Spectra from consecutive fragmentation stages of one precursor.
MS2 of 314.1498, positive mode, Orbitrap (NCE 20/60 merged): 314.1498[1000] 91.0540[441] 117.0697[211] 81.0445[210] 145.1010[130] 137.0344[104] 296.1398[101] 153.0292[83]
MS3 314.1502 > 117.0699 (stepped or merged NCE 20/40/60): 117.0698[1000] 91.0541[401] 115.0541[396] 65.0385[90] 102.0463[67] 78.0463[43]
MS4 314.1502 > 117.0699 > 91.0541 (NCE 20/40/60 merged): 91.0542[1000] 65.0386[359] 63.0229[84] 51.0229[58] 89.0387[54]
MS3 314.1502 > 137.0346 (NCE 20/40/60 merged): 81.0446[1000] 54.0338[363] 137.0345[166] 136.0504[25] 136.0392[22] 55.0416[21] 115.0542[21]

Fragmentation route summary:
C17H20N3O3+ -(C8H11N3O3)-> C9H9+ -(C2H2)-> C7H7+
C17H20N3O3+ -(C11H15NO)-> C6H5N2O2+
- Precursor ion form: [M+H]+
- Elemental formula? C17H19N3O3
- Write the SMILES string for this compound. Cn1nc(C(=O)O)cc1C(=O)N1CCC(Cc2ccccc2)C1
